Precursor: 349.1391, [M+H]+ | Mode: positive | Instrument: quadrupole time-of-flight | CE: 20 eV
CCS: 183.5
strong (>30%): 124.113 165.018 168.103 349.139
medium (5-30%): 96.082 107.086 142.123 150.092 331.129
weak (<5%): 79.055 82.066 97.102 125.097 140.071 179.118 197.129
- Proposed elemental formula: C18H21FN2O2S
- Putative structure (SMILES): CC1C(O)CC2CCC1N2C(=O)NCc1cc2cc(F)ccc2s1
